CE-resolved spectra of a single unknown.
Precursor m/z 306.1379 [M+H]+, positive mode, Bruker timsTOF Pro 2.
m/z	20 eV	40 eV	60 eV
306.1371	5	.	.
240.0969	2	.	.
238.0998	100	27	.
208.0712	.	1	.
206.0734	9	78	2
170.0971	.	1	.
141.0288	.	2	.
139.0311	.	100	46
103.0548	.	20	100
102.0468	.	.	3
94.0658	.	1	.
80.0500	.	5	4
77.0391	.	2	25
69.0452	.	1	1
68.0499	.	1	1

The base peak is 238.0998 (C13H17ClNO+) when the collision energy is low and 103.0548 (C8H7+) when it is high.
Formula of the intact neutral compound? C16H20ClN3O
Enter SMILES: COC1CC(c2ncc[nH]2)N(CCc2cccc(Cl)c2)C1
